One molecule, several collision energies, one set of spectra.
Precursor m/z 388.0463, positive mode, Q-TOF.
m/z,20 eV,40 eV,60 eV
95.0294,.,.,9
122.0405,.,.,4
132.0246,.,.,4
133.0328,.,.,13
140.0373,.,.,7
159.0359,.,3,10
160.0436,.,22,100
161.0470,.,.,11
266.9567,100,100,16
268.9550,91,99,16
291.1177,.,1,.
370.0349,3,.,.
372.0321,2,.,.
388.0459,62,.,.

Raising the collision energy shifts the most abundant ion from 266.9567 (C10H5BrFN2O+) to 160.0436 (C9H5FN2+).
adduct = [M+H]+
fragments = 266.9567 C10H5BrFN2O+; 160.0436 C9H5FN2+; 159.0359 C9H4FN2+
formula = C18H15BrFN3O
name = 4-bromo-N-(2,4-dimethylphenyl)-1-(2-fluorophenyl)-1H-pyrazole-3-carboxamide
smiles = Cc1ccc(NC(=O)c2nn(-c3ccccc3F)cc2Br)c(C)c1
